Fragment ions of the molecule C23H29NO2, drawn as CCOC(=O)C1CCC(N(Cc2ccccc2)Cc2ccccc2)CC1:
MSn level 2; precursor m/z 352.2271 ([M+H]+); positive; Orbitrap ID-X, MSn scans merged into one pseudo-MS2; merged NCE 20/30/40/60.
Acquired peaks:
strong (>30%): 91.0540 [C7H7+] 81.0696 [C6H9+] 352.2272 [C23H30NO2+] 155.1067 [C9H15O2+]
medium (5-30%): 109.0648 [C7H9O+] 198.1278 [C14H16N+] 181.1013 [C14H13+] 65.0385 [C5H5+]
weak (<5%): 79.0540 [C6H7+] 127.0753 [C7H11O2+] 260.1648 [C16H22NO2+] 165.0699 166.0776 106.0650 [C7H8N+]
